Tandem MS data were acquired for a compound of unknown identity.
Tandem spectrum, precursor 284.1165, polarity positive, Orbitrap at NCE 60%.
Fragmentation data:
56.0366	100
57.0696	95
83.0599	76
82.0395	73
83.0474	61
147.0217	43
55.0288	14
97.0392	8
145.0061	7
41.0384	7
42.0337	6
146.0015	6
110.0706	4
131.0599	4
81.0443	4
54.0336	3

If [M+H]+ is correct, the neutral compound is 284.1165 - 1.0073 = 283.1092 Da.
Elemental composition C11H17N5O2S (-3.8 ppm, RDBE 6), picked from 13 formulas within 5 ppm.
Diagnostic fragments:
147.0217 C4H7N2O2S+, loss of C7H11N3
146.0015 C3H4N3O2S+, loss of C8H14N2
145.0061 C4H5N2O2S+, loss of C7H13N3
83.0599 C4H7N2+, loss of C7H11N3O2S
83.0474 C3H5N3+, loss of C8H13N2O2S
82.0395 C3H4N3+, loss of C8H14N2O2S
81.0443 C4H5N2+, loss of C7H13N3O2S
57.0696 C4H9+, loss of C7H9N5O2S; butyl cation
41.0384 C3H5+, loss of C8H13N5O2S
Bond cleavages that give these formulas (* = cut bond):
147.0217 *S(=O)(=O)c1ccnn1C
145.0061 *S(=O)(=O)c1ccnn1C
83.0599 *c1ccnn1C
83.0474 *Nc1cnn(*)c1
Confirmed: Cn1nccc1S(=O)(=O)Nc1cnn(C(C)(C)C)c1 (C11H17N5O2S).
Other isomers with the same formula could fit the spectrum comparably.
